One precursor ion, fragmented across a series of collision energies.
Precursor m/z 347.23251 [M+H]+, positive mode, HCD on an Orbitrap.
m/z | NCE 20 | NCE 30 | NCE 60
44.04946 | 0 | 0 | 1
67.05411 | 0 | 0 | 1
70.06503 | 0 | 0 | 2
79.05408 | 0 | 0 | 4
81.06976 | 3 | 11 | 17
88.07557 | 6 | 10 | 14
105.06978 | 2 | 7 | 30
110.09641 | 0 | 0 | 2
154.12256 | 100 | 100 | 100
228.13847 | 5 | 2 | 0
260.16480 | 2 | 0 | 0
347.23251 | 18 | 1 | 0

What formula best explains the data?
C20H30N2O3
Structure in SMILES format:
COCc1cccc(CNC(=O)CC2(N3CCOCC3)CCCC2)c1
